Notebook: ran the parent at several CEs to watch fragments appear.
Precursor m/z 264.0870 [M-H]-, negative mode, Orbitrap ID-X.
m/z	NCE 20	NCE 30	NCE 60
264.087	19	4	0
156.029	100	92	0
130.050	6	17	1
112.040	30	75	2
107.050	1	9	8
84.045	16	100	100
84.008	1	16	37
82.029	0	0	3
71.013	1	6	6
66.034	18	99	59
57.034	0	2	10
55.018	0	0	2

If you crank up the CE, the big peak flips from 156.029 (C6H6NO4-) to 84.045 (C4H6NO-).
Formula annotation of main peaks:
156.029 C6H6NO4-, 130.050 C5H8NO3-, 112.040 C5H6NO2-, 84.045 C4H6NO-, 84.008 C3H2NO2-, 66.034 C4H4N-
Q: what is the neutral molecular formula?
C13H15NO5
Any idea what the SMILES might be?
O=C(O)C1CC(O)CN1C(=O)OCc1ccccc1
